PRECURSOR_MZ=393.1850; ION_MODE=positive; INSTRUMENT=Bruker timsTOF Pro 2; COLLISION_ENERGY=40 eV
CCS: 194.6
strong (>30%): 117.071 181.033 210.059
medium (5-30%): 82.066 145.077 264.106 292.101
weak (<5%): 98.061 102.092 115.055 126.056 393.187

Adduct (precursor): [M+H]+. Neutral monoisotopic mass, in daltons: 392.1770. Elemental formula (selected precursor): C20H29N2O4S+. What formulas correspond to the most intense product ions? 292.101 C15H18NO3S+, 264.106 C14H18NO2S+, 210.059 C10H12NO2S+, 181.033 C9H9O2S+, 145.077 C9H9N2+, 117.071 C9H9+, 115.055 C9H7+, 82.066 C5H8N+. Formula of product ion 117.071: C9H9+. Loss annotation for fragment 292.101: C5H11NO. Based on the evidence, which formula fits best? C20H28N2O4S. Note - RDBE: 8. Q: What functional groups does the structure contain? amide; sulfonamide; benzene ring; piperidine. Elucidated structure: O=C(NCC1CCOC1)C1CCN(S(=O)(=O)c2ccc3c(c2)CCC3)CC1.
